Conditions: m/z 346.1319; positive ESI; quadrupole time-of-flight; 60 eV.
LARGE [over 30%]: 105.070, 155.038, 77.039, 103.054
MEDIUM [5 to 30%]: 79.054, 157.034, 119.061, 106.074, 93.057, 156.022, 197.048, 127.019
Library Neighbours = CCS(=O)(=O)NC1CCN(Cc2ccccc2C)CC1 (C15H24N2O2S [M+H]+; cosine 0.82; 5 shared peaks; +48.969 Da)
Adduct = [M+H]+
Formula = C18H20ClN3O2
Diagnostic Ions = 77.039 = phenyl
Groups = amide; aniline nitrogen; benzene ring; aryl chloride
Smiles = CC(=O)Nc1ccc(NCC(=O)NC(C)c2ccccc2)c(Cl)c1
